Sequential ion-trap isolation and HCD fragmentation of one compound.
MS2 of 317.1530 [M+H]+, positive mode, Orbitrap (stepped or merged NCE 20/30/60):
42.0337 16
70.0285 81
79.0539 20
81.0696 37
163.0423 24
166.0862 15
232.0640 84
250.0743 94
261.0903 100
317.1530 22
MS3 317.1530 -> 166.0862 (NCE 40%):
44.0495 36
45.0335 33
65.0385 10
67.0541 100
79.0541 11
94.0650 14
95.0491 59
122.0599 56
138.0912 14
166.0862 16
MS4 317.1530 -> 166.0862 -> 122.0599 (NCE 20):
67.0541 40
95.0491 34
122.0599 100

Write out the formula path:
C14H25N2O4S+ -(C5H13NO2S)-> C9H12NO2+ -(C2H4O)-> C7H8NO+
1. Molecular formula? C14H24N2O4S
2. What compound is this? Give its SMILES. CC(C)=CCNC(=O)N1CCOC2(CCS(=O)(=O)CC2)C1
